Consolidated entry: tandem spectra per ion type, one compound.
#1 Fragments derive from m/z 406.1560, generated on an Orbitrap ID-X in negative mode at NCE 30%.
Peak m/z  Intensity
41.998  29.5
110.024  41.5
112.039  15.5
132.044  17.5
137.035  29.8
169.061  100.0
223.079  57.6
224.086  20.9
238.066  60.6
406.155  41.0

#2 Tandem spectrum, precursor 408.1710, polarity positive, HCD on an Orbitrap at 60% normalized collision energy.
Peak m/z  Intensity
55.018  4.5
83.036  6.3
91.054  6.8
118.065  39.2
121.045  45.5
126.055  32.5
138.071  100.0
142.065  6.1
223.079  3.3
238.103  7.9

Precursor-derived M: 407.1633 from 406.1560 as [M-H]-, 407.1637 from 408.1710 as [M+H]+.
formula	C23H22FN3O3
fragments	from the [M-H]- precursor, 224.086 C15H11FN-, 169.061 C7H9N2O3-, 137.035 C6H5N2O2-, 110.024 C5H4NO2-, 41.998 CNO-
smiles	COc1cc(CCC(=O)NCC(c2ccc(F)cc2)c2c[nH]c3ccccc23)on1
